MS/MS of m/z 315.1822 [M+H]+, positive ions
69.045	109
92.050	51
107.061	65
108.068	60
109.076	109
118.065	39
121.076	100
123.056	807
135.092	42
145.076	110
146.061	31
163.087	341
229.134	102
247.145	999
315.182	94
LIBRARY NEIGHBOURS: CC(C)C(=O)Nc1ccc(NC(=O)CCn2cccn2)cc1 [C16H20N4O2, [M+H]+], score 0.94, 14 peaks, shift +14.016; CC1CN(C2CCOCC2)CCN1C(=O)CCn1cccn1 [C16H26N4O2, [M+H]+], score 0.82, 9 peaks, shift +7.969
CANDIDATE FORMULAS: C8H24FN8O2P (+1.7 ppm), C17H22N4O2 (+2.1 ppm), C12H23ClN8 (+4.8 ppm), C11H27ClN4O4 (+9.0 ppm); 28 CHNOPSFCl formulas within 10 ppm
FORMULA: C17H22N4O2
SMILES: CC(C)CC(=O)Nc1ccc(NC(=O)CCn2cccn2)cc1
INSTRUMENT: Bruker timsTOF Pro 2
COLLISION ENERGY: 20/40/60 eV combined
CCS: 188.3
